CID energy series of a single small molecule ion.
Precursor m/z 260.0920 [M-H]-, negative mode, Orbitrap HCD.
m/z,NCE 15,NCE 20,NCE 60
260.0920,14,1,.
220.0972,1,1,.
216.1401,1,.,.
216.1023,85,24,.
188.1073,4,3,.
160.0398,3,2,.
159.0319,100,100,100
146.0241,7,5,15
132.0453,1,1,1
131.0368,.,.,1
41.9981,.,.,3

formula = C14H15NO4
smiles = CCCCC(C(=O)O)N1C(=O)c2ccccc2C1=O
